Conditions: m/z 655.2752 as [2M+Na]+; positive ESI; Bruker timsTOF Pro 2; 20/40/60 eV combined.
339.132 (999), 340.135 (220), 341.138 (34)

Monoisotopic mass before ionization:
316.1423
So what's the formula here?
C17H20N2O4
Annotated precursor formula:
C34H40N4NaO8+
